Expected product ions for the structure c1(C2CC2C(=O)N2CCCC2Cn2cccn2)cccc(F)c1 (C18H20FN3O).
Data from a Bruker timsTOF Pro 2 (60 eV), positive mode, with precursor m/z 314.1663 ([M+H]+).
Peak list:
(84.0807;341) C5H10N+,(109.0450;479) C7H6F+,(115.0545;844) C9H7+,(125.0389;200) C10H5+,(133.0452;426) C9H6F+,(135.0610;562) C9H8F+,(145.0453;1000) C10H6F+,(163.0555;73) C10H8FO+
